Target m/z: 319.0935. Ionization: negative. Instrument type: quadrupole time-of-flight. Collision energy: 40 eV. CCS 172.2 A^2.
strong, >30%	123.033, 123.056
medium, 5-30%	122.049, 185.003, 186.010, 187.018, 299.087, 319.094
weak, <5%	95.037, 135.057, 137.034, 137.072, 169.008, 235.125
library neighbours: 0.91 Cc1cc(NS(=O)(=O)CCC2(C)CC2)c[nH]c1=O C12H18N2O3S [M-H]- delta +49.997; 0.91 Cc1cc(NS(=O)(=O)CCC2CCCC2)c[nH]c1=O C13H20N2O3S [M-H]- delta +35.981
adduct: [M-H]-
neutral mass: 320.1006
candidate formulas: C13H18F2N2O3S (+0.5 ppm), C14H22FO3PS (-1.1 ppm), C8H19ClF2N6OS (+3.2 ppm), C9H22Cl2N4O4 (-3.2 ppm), C13H21ClF4S (+6.0 ppm); 70 CHNOPSFCl formulas within 10 ppm
formula: C13H18F2N2O3S
fragments: 299.087 C13H16FN2O3S-, 186.010 C6H6N2O3S-, 185.003 C6H5N2O3S-, 123.056 C6H7N2O-, 122.049 C6H6N2O-
neutral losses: FH (hydrogen fluoride) to 299.087
smiles: Cc1cc(NS(=O)(=O)CC2CCCC(F)(F)C2)c[nH]c1=O
name: 1-(3,3-difluorocyclohexyl)-N-(5-methyl-6-oxo-1,6-dihydropyridin-3-yl)methanesulfonamide
